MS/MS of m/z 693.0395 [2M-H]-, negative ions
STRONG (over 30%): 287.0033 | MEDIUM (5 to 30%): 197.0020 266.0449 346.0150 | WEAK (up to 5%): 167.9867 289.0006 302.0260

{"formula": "C13H14ClNO6S", "precursor_ion": "C26H27Cl2N2O12S2-", "fragments": "302.0260 C12H13ClNO4S-; 167.9867 C7H3ClNO2-", "smiles": "O=C(O)COc1ccc(NC(=O)C2CCS(=O)(=O)C2)cc1Cl", "name": "2-[2-chloro-4-(1,1-dioxo-1lambda6-thiolane-3-amido)phenoxy]acetic acid", "instrument": "Bruker timsTOF Pro 2", "collision_energy": "60 eV", "ccs": "254.9"}
